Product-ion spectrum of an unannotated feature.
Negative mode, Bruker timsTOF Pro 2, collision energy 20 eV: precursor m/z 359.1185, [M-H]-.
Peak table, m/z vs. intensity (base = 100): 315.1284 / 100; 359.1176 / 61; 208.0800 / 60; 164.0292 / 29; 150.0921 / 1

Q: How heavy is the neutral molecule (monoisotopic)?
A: 360.1256
Q: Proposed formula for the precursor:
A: C17H19N4O3S-
Q: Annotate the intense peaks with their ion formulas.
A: 315.1284 C16H19N4OS-, 164.0292 C7H6N3S-
Q: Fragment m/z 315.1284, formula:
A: C16H19N4OS-
Q: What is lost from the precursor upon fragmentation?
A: CO2 (carbon dioxide) to 315.1284
Q: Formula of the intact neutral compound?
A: C17H20N4O3S
Q: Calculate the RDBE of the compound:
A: 10
Q: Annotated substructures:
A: carboxylic acid; amide; pyrrolidine; pyrazole; thiazole
Q: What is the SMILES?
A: Cn1cc(-c2ncc(C(=O)N3C(C(=O)O)CC4CCCCC43)s2)cn1
